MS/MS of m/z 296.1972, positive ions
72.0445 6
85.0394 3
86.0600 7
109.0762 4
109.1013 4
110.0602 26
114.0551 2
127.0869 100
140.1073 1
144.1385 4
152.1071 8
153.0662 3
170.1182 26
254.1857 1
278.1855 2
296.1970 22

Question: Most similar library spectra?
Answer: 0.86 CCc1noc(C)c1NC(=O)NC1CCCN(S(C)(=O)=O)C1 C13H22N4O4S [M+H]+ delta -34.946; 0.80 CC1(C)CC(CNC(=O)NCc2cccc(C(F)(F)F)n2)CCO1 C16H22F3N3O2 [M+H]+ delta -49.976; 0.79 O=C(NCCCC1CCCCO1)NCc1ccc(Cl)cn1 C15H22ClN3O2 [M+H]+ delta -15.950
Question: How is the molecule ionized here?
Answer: [M+H]+
Question: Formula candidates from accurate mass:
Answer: C15H25N3O3 (+1.1 ppm), C13H27F2N3S (+1.9 ppm), C13H30NO4P (-4.5 ppm); 13 CHNOPSFCl formulas within 10 ppm
Question: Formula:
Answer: C15H25N3O3
Question: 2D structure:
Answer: CCc1noc(C)c1NC(=O)NCCCC1CCCCO1
Question: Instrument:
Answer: Bruker timsTOF Pro 2
Question: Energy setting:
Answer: 20 eV
Question: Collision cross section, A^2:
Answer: 172.8
